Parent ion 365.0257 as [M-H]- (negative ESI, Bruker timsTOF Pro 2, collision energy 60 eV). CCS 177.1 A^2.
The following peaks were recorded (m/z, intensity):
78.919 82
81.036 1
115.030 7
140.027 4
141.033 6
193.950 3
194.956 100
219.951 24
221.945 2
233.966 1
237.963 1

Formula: C14H15BrN4O3
Smiles: NC(=O)C1CCC(CNC(=O)c2c[nH]c3ncc(Br)cc23)O1
